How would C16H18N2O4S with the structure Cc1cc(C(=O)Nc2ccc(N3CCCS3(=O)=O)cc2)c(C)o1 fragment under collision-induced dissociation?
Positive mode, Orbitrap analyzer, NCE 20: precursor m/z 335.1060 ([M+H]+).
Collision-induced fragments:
strong (>30%): 335.1059 [C16H19N2O4S+]
medium (5-30%): 97.0644 [C6H9O+] 123.0436 [C7H7O2+] 269.1284 [C16H17N2O2+]
weak (<5%): 211.0531 [C9H11N2O2S+] 243.1125 [C14H15N2O2+]
